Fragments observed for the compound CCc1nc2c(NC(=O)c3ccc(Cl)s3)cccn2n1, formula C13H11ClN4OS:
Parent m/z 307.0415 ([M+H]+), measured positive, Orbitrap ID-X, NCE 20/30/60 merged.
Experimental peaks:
289.0312|100 C13H10ClN4S+; 307.0416|85 C13H12ClN4OS+; 144.9506|69 C5H2ClOS+; 233.9886|36; 253.0541|10 C13H9N4S+; 142.9588|8 C5H2ClNS+; 226.0307|6; 199.0196|5
